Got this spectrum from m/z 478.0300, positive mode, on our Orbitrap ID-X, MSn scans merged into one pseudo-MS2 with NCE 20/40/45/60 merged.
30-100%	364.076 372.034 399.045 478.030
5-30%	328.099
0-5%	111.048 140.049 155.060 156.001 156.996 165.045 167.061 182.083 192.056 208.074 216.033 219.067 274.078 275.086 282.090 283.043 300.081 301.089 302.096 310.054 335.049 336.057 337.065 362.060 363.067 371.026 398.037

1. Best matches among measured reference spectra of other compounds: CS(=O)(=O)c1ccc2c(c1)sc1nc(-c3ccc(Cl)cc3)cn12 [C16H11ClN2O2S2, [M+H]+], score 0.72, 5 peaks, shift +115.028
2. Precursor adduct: [M+H]+
3. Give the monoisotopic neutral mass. 477.0229
4. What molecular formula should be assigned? C20H14Cl2FN5O2S
5. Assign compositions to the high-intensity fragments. 399.045 C19H12Cl2FN5+; 398.037 C19H11Cl2FN5+; 364.076 C19H12ClFN5+; 328.099 C19H11FN5+; 219.067 C13H7N4+
6. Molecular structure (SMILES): O=S(C)(=O)Nc1cc(-c2ccc3ncnc(Nc4ccc(F)c(Cl)c4)c3c2)cnc1Cl
